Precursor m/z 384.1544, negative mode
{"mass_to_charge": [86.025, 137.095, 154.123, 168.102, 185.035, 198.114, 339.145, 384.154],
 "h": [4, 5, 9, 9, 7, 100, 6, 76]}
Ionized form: [M-H]-
Molecular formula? C18H22F3N3O3
Fragmentation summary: 198.114 C10H16NO3-; 168.102 C9H14NO2-; 154.123 C9H16NO-
Proposed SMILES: O=C(NC(CO)C(O)C1CCCCC1)c1c(C(F)(F)F)nc2ccccn12
MS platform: Bruker timsTOF Pro 2
Collision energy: 20 eV
CCS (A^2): 192.5
